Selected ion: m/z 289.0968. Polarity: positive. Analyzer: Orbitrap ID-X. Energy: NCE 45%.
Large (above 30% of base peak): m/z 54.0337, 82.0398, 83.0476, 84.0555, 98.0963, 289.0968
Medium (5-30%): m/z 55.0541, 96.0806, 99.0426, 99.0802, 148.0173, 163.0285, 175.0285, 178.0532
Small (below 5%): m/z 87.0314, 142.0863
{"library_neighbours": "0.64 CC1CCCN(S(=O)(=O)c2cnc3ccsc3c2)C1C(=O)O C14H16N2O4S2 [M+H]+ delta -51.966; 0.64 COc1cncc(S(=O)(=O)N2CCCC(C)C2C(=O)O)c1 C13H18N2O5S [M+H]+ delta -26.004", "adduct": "[M+H]+", "formula": "C10H16N4O4S", "rdbe": "5", "smiles": "S(=O)(=O)(c1cnnn1C)N1CCC(C)(C)C1C(=O)O"}
